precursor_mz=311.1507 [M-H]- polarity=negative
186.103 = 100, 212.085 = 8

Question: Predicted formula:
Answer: C17H20N4O2
Question: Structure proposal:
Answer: O=C1CC(C(=O)Nc2cc(-c3cc(C)cc(C)c3)n[nH]2)CCN1
Question: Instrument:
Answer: Bruker timsTOF Pro 2
Question: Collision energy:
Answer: 60 eV
Question: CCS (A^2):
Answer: 197.0
